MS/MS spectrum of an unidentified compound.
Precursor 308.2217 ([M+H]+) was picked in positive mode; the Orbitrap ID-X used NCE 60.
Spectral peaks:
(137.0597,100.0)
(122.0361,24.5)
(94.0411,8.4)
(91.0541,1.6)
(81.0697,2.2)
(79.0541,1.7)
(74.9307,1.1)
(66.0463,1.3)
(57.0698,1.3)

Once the [M+H]+ adduct is accounted for, M = 308.2217 - 1.0073 = 307.2144 Da.
Within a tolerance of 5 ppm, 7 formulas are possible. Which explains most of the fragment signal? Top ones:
C18H29NO3 -1.0 ppm, 99%
C13H30ClN5O +1.7 ppm, 89%
C12H30N5O2P +2.3 ppm, 27%
Record: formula C18H29NO3; mass accuracy -1.0 ppm; RDBE 5; chosen by fragment support.
Sub-formulas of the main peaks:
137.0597 C8H9O2+, loss of C10H21NO
122.0361 C7H6O2+, loss of C11H24NO
94.0411 C6H6O+, loss of C12H24NO2
Bond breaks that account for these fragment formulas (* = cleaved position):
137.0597 *Cc1ccc(O)c(OC)c1
122.0361 *c1ccc(O)c(OC)c1
94.0411 *c1ccc(O)c(*)c1
NP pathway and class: Alkaloids; Pseudoalkaloids
Verdict: Dihydrocapsaicin, formula C18H29NO3, SMILES COc1cc(CNC(=O)CCCCCCC(C)C)ccc1O.
